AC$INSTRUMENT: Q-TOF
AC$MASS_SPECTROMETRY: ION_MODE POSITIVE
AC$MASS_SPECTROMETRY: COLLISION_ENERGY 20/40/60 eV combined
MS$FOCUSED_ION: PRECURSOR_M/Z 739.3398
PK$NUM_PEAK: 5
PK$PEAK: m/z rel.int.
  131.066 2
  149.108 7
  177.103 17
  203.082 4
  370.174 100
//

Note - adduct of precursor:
[2M+H]+
Write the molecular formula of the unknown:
C18H22F3N3O2
Major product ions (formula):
370.174 C18H23F3N3O2+
Index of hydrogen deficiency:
8
Which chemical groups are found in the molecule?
amide, lactam, aniline nitrogen, benzene ring, trifluoromethyl
Please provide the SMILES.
CC1C(=O)Nc2cc(C(=O)NC(C3CCCC3)C(F)(F)F)ccc2N1C
